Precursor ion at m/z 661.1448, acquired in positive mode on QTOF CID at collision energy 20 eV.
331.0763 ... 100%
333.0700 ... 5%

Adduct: [2M+H]+
Neutral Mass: 330.0686
Formula: C13H15FN2O5S
